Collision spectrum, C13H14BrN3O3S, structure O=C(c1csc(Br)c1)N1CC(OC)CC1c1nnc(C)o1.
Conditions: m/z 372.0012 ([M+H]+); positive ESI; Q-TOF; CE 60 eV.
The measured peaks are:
[81.988,33] <C4H2S+>
[116.934,3]
[160.906,29] <C4H2BrS+>
[188.901,100] <C5H2BrOS+>
